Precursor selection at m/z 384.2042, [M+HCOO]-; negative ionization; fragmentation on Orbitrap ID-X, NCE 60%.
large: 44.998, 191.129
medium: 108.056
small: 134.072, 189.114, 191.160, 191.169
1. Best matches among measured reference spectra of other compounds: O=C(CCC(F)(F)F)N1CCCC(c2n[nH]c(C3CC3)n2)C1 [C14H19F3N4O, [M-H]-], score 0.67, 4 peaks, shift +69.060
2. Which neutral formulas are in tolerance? C19H25N5O (+0.3 ppm), C16H26FN5O2 (-3.1 ppm), C14H25F4N5 (+4.1 ppm), C16H31F2NO2S (+4.8 ppm); 11 CHNOPSFCl formulas within 5 ppm
3. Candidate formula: C19H25N5O
4. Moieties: urea, benzene ring, piperidine, pyrimidine
5. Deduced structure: Cc1cc(NC2CCN(C(=O)Nc3ccc(C)c(C)c3)CC2)ncn1
6. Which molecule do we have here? N-(3,4-Dimethylphenyl)-4-[(6-methylpyrimidin-4-yl)amino]piperidine-1-carboxamide
